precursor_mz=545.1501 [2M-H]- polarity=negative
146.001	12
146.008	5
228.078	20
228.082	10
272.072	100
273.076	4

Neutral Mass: 273.0783
Formula: C10H15N3O4S
Smiles: CCC1(C(=O)O)CCN(S(=O)(=O)c2cnc[nH]2)C1
Instrument: Bruker timsTOF Pro 2
Collision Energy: 40 eV
Ccs: 214.8
